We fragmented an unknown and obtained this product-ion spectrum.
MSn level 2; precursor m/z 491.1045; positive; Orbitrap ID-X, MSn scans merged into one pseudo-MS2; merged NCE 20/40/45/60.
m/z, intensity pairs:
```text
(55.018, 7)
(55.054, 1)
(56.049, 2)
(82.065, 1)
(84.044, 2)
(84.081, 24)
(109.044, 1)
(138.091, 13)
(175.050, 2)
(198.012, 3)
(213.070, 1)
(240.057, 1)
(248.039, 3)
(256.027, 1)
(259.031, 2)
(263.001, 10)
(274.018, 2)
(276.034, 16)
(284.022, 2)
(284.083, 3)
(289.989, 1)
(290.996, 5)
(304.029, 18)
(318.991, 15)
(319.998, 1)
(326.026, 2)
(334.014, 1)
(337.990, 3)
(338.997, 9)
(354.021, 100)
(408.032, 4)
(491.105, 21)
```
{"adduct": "[M+H]+", "fragments": "354.021 C15H11Cl2FN3O2+, 304.029 C14H8ClFN3O2+, 84.081 C5H10N+", "diagnostic_ions": "84.081 = tetrahydropyridinium (piperidine type)", "formula": "C23H21Cl2FN4O3", "class": "Benzodiazines", "smiles": "C=CC(=O)N1CCC(Oc2cc3c(Nc4ccc(Cl)c(Cl)c4F)ncnc3cc2OC)CC1", "name": "Poziotinib"}
